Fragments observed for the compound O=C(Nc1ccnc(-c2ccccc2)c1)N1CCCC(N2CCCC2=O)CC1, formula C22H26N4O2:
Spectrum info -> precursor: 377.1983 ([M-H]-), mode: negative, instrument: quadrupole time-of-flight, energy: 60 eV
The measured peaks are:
strong (> 30 %): 169.0771 84.0461 195.0569
weak (≤ 5 %): 67.0320
